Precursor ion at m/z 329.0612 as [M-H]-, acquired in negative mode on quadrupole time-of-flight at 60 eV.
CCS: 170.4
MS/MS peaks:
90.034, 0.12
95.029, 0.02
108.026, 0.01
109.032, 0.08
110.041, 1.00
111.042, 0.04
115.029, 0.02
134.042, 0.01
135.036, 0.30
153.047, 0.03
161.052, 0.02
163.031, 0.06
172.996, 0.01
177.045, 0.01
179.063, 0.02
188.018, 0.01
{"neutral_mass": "330.0686", "precursor_ion": "C13H14FN2O5S-", "fragments": "163.031 C8H4FN2O-, 153.047 C7H6FN2O-, 135.036 C7H4FN2-, 110.041 C6H5FN-, 90.034 C6H4N-", "formula": "C13H15FN2O5S", "rdbe": "7", "groups": "carboxylic acid; amide; aniline nitrogen; sulfonamide; benzene ring; aryl fluoride", "smiles": "CS(=O)(=O)Nc1ccc(F)cc1C(=O)NC1CC(C(=O)O)C1"}
